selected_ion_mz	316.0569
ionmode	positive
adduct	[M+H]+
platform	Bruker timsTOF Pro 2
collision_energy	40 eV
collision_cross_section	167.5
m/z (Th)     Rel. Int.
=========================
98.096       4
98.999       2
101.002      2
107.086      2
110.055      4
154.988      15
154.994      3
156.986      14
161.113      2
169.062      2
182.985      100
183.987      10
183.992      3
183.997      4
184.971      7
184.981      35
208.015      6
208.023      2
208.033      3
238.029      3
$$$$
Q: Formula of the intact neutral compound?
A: C13H14ClNO6
Q: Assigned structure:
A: COCCC(NC(=O)c1cc(Cl)c2c(c1)OCO2)C(=O)O
